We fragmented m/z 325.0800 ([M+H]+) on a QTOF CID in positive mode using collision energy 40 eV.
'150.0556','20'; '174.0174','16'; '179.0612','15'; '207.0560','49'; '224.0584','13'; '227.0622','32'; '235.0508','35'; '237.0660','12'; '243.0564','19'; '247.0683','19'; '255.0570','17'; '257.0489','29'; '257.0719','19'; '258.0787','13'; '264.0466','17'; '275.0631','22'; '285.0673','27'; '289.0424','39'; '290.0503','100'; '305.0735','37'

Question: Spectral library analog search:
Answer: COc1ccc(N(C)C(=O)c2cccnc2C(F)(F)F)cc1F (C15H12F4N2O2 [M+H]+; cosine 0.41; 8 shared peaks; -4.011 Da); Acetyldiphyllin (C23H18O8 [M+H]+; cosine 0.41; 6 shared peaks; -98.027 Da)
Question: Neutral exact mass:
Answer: 324.0722
Question: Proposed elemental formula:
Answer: C15H11F3N2O3
Question: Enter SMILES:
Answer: CN(C(=O)c1cccnc1C(F)(F)F)c1ccc2c(c1)OCO2
